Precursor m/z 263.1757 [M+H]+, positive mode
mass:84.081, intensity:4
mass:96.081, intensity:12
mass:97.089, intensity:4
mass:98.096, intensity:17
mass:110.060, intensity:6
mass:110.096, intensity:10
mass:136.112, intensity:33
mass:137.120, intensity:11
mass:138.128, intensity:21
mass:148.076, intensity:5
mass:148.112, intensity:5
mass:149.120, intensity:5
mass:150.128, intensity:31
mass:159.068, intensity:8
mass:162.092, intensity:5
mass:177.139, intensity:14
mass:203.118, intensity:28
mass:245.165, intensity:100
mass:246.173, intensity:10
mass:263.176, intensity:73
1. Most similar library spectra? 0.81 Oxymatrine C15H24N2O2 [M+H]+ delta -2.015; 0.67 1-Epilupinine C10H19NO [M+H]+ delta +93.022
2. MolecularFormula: C15H22N2O2
3. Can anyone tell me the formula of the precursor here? C15H23N2O2+
4. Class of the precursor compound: Alkaloids and derivatives > Lupin alkaloids > Matrine alkaloids
5. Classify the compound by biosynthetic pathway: Alkaloids > Lysine alkaloids
6. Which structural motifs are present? lactam; piperidine
7. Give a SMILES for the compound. O=C1C=CCC2C3CCC[N+]4([O-])CCCC(CN12)C34
8. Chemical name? Oxysophocarpine
9. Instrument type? Orbitrap ID-X
10. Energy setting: NCE 45
